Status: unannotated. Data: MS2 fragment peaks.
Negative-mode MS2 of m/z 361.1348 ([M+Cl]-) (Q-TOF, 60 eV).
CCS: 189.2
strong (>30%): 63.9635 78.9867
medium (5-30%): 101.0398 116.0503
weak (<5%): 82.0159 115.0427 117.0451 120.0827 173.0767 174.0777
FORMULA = C16H26N2O3S
SMILES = CCc1cccc(NC(=O)CN(CCS(C)(=O)=O)C(C)C)c1
